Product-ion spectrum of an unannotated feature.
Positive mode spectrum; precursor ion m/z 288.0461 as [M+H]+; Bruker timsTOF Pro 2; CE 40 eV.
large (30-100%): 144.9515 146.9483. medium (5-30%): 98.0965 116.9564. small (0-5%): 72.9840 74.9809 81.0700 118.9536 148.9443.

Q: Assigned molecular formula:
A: C12H14ClNO3S
Q: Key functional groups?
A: carboxylic acid; amide; piperidine; thiophene; aryl chloride
Q: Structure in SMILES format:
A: Clc1ccc(C(=O)N2CC(C(=O)O)CCC2C)s1
